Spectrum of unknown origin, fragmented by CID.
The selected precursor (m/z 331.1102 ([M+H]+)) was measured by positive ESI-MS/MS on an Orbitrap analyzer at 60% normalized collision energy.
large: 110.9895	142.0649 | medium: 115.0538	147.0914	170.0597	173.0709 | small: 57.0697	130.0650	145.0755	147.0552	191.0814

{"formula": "C17H18N2O3S", "smiles": "CCOC(=O)Nc1ccc2c(c1)CCCN2C(=O)c1cccs1"}
